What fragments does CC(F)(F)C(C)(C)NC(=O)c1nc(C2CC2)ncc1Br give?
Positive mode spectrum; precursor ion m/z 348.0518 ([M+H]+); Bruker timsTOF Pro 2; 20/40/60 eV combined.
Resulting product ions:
	85.0657 = 42
	87.0612 = 80
	91.0425 = 47
	117.0450 = 22
	118.0530 = 184
	129.9289 = 72
	169.9603 = 35
	196.9711 = 815
	198.9766 = 72
	213.0029 = 24
	223.9823 = 457
	224.9748 = 83
	241.9930 = 141
	280.0454 = 54
	308.0403 = 73
	328.0459 = 148
	348.0527 = 1000
